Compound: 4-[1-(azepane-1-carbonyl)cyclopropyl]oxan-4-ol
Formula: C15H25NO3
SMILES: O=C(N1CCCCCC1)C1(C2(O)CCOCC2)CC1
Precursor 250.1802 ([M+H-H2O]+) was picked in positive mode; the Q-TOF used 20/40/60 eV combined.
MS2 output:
peak 250.1805 100 (C15H24NO2+)
peak 220.1698 45 (C14H22NO+)
peak 232.1699 33 (C15H22NO+)
peak 77.0386 27 (C6H5+)
peak 105.0704 24 (C8H9+)
peak 79.0544 22 (C6H7+)
peak 151.0762 19 (C9H11O2+)
peak 126.0917 18 (C7H12NO+)
peak 98.0971 17 (C6H12N+)
peak 133.0651 16 (C9H9O+)
peak 91.0545 16 (C7H7+)
peak 121.0654 10 (C8H9O+)
peak 93.0702 9 (C7H9+)
peak 95.0859 9 (C7H11+)
peak 103.0546 7 (C8H7+)
peak 123.0812 6 (C8H11O+)
Ion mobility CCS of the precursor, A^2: 157.5
